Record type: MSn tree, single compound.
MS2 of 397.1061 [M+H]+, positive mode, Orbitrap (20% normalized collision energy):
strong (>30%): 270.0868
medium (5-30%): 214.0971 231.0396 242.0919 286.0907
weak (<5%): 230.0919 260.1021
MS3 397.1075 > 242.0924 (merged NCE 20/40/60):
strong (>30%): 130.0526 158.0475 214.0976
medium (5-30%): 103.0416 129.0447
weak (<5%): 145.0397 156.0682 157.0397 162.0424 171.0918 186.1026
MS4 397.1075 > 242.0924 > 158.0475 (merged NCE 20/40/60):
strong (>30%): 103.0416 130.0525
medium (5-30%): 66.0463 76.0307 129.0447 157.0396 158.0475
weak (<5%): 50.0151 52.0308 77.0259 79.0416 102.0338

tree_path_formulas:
C20H18ClN4O3+ -(C7H6ClNO)-> C13H12N3O2+ -(C4H6NO)-> C9H6N2O+
Q: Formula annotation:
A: C20H17ClN4O3
Q: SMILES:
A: O=C(Cn1c(=O)cnc2cc(C(=O)NC3CC3)ccc21)Nc1ccc(Cl)cc1
